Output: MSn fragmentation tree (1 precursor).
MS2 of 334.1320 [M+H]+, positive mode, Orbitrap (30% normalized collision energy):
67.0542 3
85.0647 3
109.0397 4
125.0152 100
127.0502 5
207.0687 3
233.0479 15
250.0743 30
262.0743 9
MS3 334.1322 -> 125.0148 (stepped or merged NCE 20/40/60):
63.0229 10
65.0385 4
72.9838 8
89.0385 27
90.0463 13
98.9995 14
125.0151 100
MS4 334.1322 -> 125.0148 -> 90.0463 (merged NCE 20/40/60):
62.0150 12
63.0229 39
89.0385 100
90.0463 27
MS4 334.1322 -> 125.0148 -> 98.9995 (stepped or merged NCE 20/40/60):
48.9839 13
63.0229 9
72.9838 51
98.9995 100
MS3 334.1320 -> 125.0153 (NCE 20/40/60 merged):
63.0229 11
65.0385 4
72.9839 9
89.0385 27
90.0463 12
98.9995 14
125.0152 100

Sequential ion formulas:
C17H21ClN3O2+ -(C10H15N3O2)-> C7H6Cl+ -(Cl)-> C7H6+
C17H21ClN3O2+ -(C10H15N3O2)-> C7H6Cl+ -(C2H2)-> C5H4Cl+
FORMULA	C17H20ClN3O2
SMILES	Cc1cc(C(=O)NCc2ccccc2Cl)n(C2CCOCC2)n1
